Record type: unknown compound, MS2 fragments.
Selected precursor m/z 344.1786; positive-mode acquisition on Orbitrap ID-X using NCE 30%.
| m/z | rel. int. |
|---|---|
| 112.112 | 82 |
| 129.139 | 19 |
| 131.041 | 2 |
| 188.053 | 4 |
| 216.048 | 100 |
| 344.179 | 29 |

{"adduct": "[M+H]+", "precursor_ion": "C19H26N3OS+", "formula": "C19H25N3OS", "smiles": "Cc1ccc(-c2nc(CC(=O)NCC3CCN(C)CC3)cs2)cc1"}
